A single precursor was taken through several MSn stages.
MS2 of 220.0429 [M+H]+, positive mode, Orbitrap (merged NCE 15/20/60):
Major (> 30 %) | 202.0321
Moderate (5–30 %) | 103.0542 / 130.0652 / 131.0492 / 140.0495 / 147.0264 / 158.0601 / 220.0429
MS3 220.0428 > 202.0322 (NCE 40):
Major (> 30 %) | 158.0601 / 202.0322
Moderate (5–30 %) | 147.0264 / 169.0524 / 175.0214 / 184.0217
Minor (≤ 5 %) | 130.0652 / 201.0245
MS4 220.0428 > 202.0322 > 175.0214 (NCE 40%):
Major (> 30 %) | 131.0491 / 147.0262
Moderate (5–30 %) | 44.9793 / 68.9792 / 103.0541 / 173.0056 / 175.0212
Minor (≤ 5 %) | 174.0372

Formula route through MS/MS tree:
C11H10NO2S+ -(H2O)-> C11H8NOS+ -(CHN)-> C10H7OS+
1. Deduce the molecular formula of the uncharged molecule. C11H9NO2S
2. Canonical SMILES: c1ccccc1Cc1scnc1C(=O)O
3. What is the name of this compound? 5-benzyl-1,3-thiazole-4-carboxylic acid
